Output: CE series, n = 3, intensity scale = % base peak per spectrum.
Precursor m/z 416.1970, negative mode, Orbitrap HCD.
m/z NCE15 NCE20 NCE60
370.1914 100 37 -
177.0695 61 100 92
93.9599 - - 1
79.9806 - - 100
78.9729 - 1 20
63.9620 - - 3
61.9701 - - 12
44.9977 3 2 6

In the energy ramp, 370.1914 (C16H28N5O3S-) starts as the base peak and 79.9806 (H2NO2S-) ends as it.
1. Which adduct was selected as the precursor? [M+HCOO]-
2. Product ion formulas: 370.1914 C16H28N5O3S-, 177.0695 C6H13N2O2S-, 79.9806 H2NO2S-, 78.9729 HNO2S-, 61.9701 NOS-
3. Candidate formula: C16H29N5O3S
4. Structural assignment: CCc1nn(C)c(CC)c1CNC(=O)N1CCC(CS(N)(=O)=O)CC1
